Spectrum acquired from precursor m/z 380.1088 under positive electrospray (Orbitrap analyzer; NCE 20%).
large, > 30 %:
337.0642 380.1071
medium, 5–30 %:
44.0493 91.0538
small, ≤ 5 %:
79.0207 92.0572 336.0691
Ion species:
[M+H-H2O]+
Identify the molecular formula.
C17H23N3O4S2
SMILES:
CCS(=O)(=O)c1nnc(NC(=O)C(C)Oc2cc(C)ccc2C(C)C)s1
